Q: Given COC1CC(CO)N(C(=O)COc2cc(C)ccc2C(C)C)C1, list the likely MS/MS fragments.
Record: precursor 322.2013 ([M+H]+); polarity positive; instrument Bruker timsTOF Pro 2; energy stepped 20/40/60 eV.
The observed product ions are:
(82.065, 207) "C5H8N+" / (91.055, 385) "C7H7+" / (105.070, 394) "C8H9+" / (112.076, 134) "C6H10NO+" / (114.092, 345) "C6H12NO+" / (121.065, 240) "C8H9O+" / (132.102, 172) "C6H14NO2+" / (135.081, 325) "C9H11O+" / (144.102, 278) "C7H14NO2+" / (163.112, 230) "C11H15O+" / (262.144, 248) "C15H20NO3+" / (280.155, 762) "C15H22NO4+" / (304.191, 242) "C18H26NO3+" / (322.201, 999) "C18H28NO4+"
CCS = 179.9
